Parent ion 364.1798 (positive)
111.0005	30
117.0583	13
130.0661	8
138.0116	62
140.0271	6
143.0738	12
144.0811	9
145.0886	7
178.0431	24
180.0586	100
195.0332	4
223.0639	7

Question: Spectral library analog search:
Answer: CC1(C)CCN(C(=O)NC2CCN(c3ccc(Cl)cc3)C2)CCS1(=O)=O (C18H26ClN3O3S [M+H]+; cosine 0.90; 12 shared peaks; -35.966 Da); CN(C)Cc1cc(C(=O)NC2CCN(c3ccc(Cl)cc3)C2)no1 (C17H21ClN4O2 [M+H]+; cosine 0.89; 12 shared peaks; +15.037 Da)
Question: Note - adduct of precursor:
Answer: [M+H]+
Question: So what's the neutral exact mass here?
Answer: 363.1714
Question: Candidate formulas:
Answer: C19H26ClN3O2 (+3.2 ppm), C16H27ClF5N (-7.4 ppm), C10H25F3N7O2P (-9.4 ppm); 54 CHNOPSFCl formulas within 10 ppm
Question: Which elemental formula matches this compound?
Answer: C19H26ClN3O2
Question: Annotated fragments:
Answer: 180.0586 C10H11ClN+, 138.0116 C7H5ClN+, 111.0005 C6H4Cl+
Question: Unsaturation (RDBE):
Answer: 8
Question: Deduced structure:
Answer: C=C(C)C1OCCC1CNC(=O)NC1CCN(c2cccc(Cl)c2)C1
Question: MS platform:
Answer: Bruker timsTOF Pro 2
Question: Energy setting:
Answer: 60 eV
Question: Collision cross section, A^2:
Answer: 192.4
